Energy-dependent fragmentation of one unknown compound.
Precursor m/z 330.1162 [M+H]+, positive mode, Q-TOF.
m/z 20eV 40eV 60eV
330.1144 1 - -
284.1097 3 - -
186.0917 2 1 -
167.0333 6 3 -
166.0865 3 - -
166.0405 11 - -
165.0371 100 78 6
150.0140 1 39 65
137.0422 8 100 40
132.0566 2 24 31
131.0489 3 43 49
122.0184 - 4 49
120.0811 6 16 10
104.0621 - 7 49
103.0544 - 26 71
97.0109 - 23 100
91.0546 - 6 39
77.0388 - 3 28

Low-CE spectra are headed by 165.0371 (C9H9OS+); high-CE spectra are headed by 97.0109 (C5H5S+).
Fragmentation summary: 165.0371 C9H9OS+; 150.0140 C8H6OS+; 137.0422 C8H9S+; 132.0566 C9H8O+; 131.0489 C9H7O+; 122.0184 C7H6S+; 120.0811 C8H10N+; 104.0621 C8H8+
Composition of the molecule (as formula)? C18H19NO3S
SMILES: Cc1ccsc1C1CC1C(=O)NC(Cc1ccccc1)C(=O)O
Which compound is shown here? (2R)-2-{[2-(3-methylthiophen-2-yl)cyclopropyl]formamido}-3-phenylpropanoic acid
